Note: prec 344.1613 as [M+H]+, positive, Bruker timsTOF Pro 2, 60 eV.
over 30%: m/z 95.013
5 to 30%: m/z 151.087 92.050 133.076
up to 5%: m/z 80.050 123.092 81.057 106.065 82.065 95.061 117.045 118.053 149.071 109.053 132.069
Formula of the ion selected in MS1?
C18H22N3O4+
Interpret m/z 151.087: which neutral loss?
C10H11NO3
Best-fit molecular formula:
C18H21N3O4
Proposed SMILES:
Cc1ccc2c(n1)OCCN2C(=O)C(NC(=O)c1ccco1)C(C)C
